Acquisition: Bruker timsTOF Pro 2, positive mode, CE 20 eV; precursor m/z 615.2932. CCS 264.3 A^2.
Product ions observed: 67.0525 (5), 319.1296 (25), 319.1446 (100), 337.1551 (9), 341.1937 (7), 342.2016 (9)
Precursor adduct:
[2M+Na]+
Neutral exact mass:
296.1525
Composition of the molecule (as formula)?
C18H20N2O2
Write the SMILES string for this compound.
Cc1cc(C(=O)N2Cc3ccccc3C(C)(C)C2)cc(O)n1
